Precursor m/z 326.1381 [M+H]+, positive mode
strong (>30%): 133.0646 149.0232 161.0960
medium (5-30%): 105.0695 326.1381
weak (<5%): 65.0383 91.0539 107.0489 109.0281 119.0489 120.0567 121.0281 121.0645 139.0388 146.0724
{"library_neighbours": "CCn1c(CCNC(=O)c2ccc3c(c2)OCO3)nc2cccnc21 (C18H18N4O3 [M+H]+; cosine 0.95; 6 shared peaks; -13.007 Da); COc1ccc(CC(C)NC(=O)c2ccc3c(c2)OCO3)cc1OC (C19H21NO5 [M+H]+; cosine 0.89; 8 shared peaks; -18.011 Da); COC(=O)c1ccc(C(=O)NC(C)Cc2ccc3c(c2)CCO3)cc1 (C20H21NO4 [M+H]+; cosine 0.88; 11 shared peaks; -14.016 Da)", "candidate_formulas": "C11H20F5NO4 (-1.3 ppm), C19H19NO4 (-1.8 ppm), C10H21FN5O4P (-2.1 ppm), C20H20FNS (+2.4 ppm), C12H19N7O2S (-3.9 ppm); 25 CHNOPSFCl formulas within 5 ppm", "formula": "C19H19NO4", "fragments": "161.0960 C11H13O+, 149.0232 C8H5O3+, 133.0646 C9H9O+, 120.0567 C8H8O+, 105.0695 C8H9+", "diagnostic_ions": "107.0489 = hydroxybenzyl; 91.0539 = benzyl/tropylium", "smiles": "CC(Cc1ccc2c(c1)CCO2)NC(=O)c1ccc2c(c1)OCO2", "instrument": "Orbitrap ID-X", "collision_energy": "stepped or merged NCE 20/30/60"}
